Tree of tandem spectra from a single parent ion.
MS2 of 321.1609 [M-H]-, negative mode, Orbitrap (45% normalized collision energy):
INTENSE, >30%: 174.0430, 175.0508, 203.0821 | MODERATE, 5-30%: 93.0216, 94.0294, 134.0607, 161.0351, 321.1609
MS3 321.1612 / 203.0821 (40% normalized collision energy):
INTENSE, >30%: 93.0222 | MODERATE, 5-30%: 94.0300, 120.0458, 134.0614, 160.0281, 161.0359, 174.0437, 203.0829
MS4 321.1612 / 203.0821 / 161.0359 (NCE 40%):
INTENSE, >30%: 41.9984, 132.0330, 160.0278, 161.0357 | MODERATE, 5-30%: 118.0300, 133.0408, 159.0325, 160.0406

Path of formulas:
C20H21N2O2-, minus C9H10 gives C11H11N2O2-, minus C3H6 gives C8H5N2O2-
Empirical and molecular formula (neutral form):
C20H22N2O2
Compound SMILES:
Cc1ccccc1C1CC(N(C(=O)c2cncc(O)c2)C2CC2)C1
What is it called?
N-cyclopropyl-5-hydroxy-N-[3-(2-methylphenyl)cyclobutyl]pyridine-3-carboxamide
